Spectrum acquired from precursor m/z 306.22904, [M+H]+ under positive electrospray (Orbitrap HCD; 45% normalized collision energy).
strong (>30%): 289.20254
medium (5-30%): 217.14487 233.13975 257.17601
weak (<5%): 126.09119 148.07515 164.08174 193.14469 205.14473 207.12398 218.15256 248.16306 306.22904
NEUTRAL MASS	305.2216
PRECURSOR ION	C16H28N5O+
FRAGMENTS	289.20254 C16H25N4O+; 257.17601 C15H21N4+; 217.14487 C12H17N4+
NEUTRAL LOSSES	H3N (ammonia) to 289.20254
FORMULA	C16H27N5O
RDBE	6
GROUPS	methoxy, primary amine, aniline nitrogen, piperidine, pyrrolidine, pyrimidine
SMILES	COC1CC(CN)N(c2cc(N3CCC(C)CC3)ncn2)C1
